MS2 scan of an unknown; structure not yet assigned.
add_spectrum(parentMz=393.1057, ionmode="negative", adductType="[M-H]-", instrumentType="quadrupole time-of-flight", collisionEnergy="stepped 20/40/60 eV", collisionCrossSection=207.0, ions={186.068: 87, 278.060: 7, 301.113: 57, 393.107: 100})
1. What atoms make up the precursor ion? C17H21N4O3S2-
2. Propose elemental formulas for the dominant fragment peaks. 301.113 C15H17N4OS-
3. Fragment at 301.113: C15H17N4OS-
4. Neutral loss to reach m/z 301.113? C2H4O2S
5. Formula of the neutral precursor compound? C17H22N4O3S2
6. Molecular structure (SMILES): n1nc(C(C)(C)C)sc1NC(=O)c1ccc(N2CCCS2(=O)=O)cc1C
